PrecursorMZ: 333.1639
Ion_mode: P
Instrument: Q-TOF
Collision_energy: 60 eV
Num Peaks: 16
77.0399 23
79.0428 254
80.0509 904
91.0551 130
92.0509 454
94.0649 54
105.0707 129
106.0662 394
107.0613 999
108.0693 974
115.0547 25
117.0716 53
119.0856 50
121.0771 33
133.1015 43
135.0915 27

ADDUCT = [M+H]+
NEUTRAL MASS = 332.1558
FORMULA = C18H24N2O2S
SMILES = CC(C)(C)c1ccc(S(=O)(=O)CCNCc2ccncc2)cc1
NAME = [2-(4-tert-butylbenzenesulfonyl)ethyl][(pyridin-4-yl)methyl]amine
